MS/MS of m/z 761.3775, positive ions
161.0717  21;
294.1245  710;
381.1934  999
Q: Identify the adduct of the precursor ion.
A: [2M+H]+
Q: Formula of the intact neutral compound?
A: C21H24N4O3
Q: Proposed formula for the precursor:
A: C42H49N8O6+
Q: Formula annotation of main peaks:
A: 381.1934 C21H25N4O3+; 294.1245 C17H16N3O2+
Q: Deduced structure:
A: Cc1ccc(C(=O)N2CCOCC2)cc1NC(=O)c1ccc(NC2CC2)nc1
Q: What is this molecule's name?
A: 6-(cyclopropylamino)-N-[2-methyl-5-(morpholine-4-carbonyl)phenyl]pyridine-3-carboxamide
Q: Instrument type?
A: Bruker timsTOF Pro 2
Q: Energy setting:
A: stepped 20/40/60 eV
Q: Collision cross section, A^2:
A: 284.7
